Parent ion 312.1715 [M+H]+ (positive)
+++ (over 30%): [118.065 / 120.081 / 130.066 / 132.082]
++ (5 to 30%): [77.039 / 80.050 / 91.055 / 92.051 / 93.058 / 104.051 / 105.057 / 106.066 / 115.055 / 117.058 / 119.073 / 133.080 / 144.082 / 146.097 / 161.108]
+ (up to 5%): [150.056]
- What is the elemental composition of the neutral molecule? C18H21N3O2
- Peak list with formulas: 132.082 C9H10N+, 130.066 C9H8N+, 120.081 C8H10N+
- What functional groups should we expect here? amide; pyridine; piperidine
- Which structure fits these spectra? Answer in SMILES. O=C(c1noc2c1CCCC2)N1CCCC(c2ccncc2)C1
- Identify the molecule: 3-[3-(pyridin-4-yl)piperidine-1-carbonyl]-4,5,6,7-tetrahydro-1,2-benzoxazole
- Which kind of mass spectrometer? Bruker timsTOF Pro 2
- Collision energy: 60 eV
- CCS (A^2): 179.5
